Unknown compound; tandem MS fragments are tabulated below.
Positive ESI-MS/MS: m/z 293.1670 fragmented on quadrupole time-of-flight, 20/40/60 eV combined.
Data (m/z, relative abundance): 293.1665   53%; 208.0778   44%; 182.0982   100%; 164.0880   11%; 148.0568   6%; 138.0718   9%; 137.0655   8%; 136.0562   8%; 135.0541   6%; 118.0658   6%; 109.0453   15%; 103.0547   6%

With [M+H]+ as the ion type, we get M = 293.1670 - 1.0073 = 292.1597.
Candidate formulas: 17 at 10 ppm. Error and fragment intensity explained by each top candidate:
C16H21FN2O2 +3.5 ppm, 94%
C11H22ClFN6 +6.4 ppm, 66%
C9H18F2N8O +8.8 ppm, 71%
C11H24N4O3S +9.6 ppm, 58%
C16H21FN2O2 is favoured by the fragmentation data (+3.5 ppm; RDBE 7).
Key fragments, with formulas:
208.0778 C11H11FNO2+, loss of C5H11N
182.0982 C10H13FNO+, loss of C6H9NO
164.0880 C10H11FN+, loss of C6H11NO2
138.0718 C8H9FN+, loss of C8H13NO2
109.0453 C7H6F+, loss of C9H16N2O2; fluorobenzyl
Fragmentation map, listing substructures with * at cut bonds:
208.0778 *C(=O)N1CCOC(c2cccc(F)c2)C1
182.0982 *N1CCOC(c2cccc(F)c2)C1
109.0453 *C(*)c1cccc(F)c1
Which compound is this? N-(2-cyclopropylethyl)-2-(3-fluorophenyl)morpholine-4-carboxamide, C16H21FN2O2, SMILES O=C(NCCC1CC1)N1CCOC(c2cccc(F)c2)C1.
